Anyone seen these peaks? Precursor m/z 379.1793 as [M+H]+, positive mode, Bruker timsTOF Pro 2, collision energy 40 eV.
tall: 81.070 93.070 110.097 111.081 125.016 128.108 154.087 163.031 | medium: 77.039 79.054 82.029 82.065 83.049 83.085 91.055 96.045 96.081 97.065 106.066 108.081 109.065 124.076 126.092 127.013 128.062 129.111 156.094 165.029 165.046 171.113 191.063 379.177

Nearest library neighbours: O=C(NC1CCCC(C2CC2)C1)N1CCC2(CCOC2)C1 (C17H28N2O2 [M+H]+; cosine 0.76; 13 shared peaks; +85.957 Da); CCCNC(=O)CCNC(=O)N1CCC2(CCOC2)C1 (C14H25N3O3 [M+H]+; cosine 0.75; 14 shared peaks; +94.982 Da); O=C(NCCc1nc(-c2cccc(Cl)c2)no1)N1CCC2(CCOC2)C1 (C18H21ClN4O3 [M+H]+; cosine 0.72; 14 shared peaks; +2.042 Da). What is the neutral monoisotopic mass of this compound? 378.1710. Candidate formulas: C17H28ClFN2O4 (-0.4 ppm), C20H27ClN2O3 (+2.7 ppm), C19H27N2O4P (+3.1 ppm), C18H29ClF2N2S (+3.2 ppm), C25H27ClO (-8.0 ppm); 83 CHNOPSFCl formulas within 10 ppm. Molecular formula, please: C20H27ClN2O3. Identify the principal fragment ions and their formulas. 163.031 C10H8Cl+, 154.087 C8H12NO2+, 128.108 C7H14NO+, 125.016 C7H6Cl+, 111.081 C7H11O+, 110.097 C7H12N+, 93.070 C7H9+, 81.070 C6H9+. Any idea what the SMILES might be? C(=O)(NCC1(c2cccc(Cl)c2)CCOCC1)N1CC(C2CCOC2)C1. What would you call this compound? N-{[4-(3-chlorophenyl)oxan-4-yl]methyl}-3-(oxolan-3-yl)azetidine-1-carboxamide.
